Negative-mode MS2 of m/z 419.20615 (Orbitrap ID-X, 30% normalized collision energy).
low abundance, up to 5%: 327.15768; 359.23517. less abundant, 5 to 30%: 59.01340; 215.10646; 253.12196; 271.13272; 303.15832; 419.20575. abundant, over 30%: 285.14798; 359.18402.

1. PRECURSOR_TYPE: [M-H]-
2. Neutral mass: 420.2148
3. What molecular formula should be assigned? C23H32O7
4. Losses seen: C2H4O2 (acetic acid) to 359.18402
5. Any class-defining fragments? 59.01340 = acetate or sugar cross-ring ion
6. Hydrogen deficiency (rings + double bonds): 8
7. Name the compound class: Diterpenoids
8. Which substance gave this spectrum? Methyl 6-(acetyloxy)-1,7,11-trihydroxyabieta-8(14),9(11),12-trien-18-oate
9. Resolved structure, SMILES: COC(=O)C1(C)CCC(O)C2(C)c3c(O)cc(C(C)C)cc3C(O)C(OC(C)=O)C12
